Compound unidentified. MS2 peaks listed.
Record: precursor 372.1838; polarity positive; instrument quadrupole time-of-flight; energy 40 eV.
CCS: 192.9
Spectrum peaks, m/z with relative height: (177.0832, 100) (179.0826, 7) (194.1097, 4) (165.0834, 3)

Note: [M+H]+ assumed; M = 372.1838 - 1.0073 = 371.1765 Da.
55 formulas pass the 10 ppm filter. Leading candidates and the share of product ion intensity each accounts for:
C20H26N3O2P +0.7 ppm, 100%
C16H23F2N5O3 -1.0 ppm, 100%
C19H22FN5O2 +2.1 ppm, 100%
C13H24F3N5O4 -4.1 ppm, 100%
C19H22FN5O2 or C20H26N3O2P? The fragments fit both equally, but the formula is C19H22FN5O2 (+2.1 ppm, RDBE 11).
The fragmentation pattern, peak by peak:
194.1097 C10H13FN3+, loss of C9H10N2O2
179.0826 C9H11N2O2+, loss of C10H12FN3
177.0832 C10H10FN2+, loss of C9H13N3O2
165.0834 C9H10FN2+, loss of C10H13N3O2
Cleavage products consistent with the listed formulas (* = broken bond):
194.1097 *NCCc1nc2ccc(F)cc2n1C
179.0826 *C(=O)c1n[nH]c2c1CC(C)OC2C
177.0832 *CCc1nc2ccc(F)cc2n1C
165.0834 *Cc1nc2ccc(F)cc2n1C
Compound: CC1Cc2c(C(=O)NCCc3nc4ccc(F)cc4n3C)n[nH]c2C(C)O1; Formula: C19H22FN5O2
